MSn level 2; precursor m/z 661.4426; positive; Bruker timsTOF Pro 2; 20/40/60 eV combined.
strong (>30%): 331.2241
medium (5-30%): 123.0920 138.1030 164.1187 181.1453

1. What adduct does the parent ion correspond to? [2M+H]+
2. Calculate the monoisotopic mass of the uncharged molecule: 330.2168
3. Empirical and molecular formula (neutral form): C17H26N6O
4. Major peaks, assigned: 331.2241 C17H27N6O+; 181.1453 C9H17N4+; 164.1187 C9H14N3+
5. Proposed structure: Cc1nn(C)c(C)c1CC(=O)NC(C)c1nnc2n1CCCCC2
6. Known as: N-(1-{5H,6H,7H,8H,9H-[1,2,4]triazolo[4,3-a]azepin-3-yl}ethyl)-2-(1,3,5-trimethyl-1H-pyrazol-4-yl)acetamide
